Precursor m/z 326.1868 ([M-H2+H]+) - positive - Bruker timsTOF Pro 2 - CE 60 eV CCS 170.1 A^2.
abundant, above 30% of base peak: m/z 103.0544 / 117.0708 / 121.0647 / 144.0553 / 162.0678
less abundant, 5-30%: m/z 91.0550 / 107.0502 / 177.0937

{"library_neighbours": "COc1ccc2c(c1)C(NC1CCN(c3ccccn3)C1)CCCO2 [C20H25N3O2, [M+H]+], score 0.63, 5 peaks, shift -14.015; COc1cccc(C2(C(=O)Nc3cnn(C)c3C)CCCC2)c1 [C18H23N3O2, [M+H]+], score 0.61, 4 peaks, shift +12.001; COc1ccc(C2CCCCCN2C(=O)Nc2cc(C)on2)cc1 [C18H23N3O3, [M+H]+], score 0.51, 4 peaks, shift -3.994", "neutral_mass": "327.1947", "formula": "C19H25N3O2", "fragments": "177.0937 C11H13O2+; 121.0647 C8H9O+; 117.0708 C9H9+; 107.0502 C7H7O+; 103.0544 C8H7+; 91.0550 C7H7+", "smiles": "C(NC1CCCOc2cc(OC)ccc21)c1cccnc1N(C)C"}
